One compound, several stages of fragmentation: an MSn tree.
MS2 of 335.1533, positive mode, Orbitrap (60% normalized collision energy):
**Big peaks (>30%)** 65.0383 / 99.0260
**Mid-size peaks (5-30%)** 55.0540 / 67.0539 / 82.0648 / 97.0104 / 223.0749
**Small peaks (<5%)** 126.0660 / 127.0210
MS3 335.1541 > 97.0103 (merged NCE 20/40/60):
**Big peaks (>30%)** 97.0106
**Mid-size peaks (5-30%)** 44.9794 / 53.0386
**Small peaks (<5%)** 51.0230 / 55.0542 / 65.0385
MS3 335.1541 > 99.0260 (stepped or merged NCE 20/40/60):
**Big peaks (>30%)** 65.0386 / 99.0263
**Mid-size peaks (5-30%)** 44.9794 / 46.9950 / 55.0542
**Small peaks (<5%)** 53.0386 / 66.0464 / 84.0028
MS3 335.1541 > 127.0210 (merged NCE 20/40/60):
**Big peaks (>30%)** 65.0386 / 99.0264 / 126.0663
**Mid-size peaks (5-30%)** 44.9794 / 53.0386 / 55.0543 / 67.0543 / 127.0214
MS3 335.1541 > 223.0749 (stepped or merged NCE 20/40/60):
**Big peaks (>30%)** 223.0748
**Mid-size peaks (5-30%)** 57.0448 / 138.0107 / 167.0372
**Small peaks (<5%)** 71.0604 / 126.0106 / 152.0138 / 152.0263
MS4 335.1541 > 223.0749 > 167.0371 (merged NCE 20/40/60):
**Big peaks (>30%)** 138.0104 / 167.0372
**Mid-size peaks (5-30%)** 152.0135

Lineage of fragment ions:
C16H23N4O2S+ -(C11H18N4O2)-> C5H5S+
C16H23N4O2S+ -(C11H16N4O2)-> C5H7S+
C16H23N4O2S+ -(C10H16N4O)-> C6H7OS+
Precursor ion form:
[M+H]+
Proposed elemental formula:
C16H22N4O2S
SMILES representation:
O=C(N1CCC(n2nc(C3CC3)[nH]c2=O)CC1)C12CSC(C1)C2
